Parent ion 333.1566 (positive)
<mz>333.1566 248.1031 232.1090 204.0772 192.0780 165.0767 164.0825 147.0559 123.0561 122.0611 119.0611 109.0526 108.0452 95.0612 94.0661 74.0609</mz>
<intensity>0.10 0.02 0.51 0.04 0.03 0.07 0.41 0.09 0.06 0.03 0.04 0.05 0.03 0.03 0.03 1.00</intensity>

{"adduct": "[M+H]+", "neutral_mass": "332.1485", "formula": "C16H20N4O4", "fragments": "232.1090 C12H14N3O2+; 164.0825 C8H10N3O+; 147.0559 C8H7N2O+; 123.0561 C6H7N2O+; 74.0609 C3H8NO+", "rdbe": "9", "smiles": "COCC(N)C(=O)Nc1ccc(OCc2noc(C3CC3)n2)cc1", "name": "2-amino-N-{4-[(5-cyclopropyl-1,2,4-oxadiazol-3-yl)methoxy]phenyl}-3-methoxypropanamide", "instrument": "Bruker timsTOF Pro 2", "collision_energy": "20/40/60 eV combined", "ccs": "188.3"}
